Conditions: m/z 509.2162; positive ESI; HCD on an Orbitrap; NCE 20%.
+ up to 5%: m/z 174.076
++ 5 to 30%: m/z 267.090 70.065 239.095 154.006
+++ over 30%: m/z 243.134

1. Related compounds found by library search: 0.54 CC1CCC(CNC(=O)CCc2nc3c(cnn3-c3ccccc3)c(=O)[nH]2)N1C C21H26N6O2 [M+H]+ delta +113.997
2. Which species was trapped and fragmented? [M+H]+
3. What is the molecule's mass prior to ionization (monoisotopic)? 508.2089
4. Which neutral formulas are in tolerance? C24H33ClN4O6 (+0.1 ppm), C25H29ClN8O2 (-2.5 ppm), C20H39F2O8PS (+3.5 ppm), C20H41ClO10S (-3.9 ppm), C17H29F5N6O6 (+4.0 ppm); 166 CHNOPSFCl formulas within 5 ppm
5. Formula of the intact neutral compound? C24H33ClN4O6
6. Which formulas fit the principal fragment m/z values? 267.090 C13H16ClN2O2+; 243.134 C11H19N2O4+; 239.095 C12H16ClN2O+; 174.076 C7H12NO4+; 154.006 C7H5ClNO+; 70.065 C4H8N+
7. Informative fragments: 70.065 = pyrrolinium (proline/pyrrolidine immonium)
8. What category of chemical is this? Carboxylic acids and derivatives / Amino acids, peptides, and analogues
9. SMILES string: CCOC1OC(=O)CC1NC(=O)C1CCCN1C(=O)C(NC(=O)c1ccc(N)c(Cl)c1)C(C)(C)C
10. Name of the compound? Belnacasan
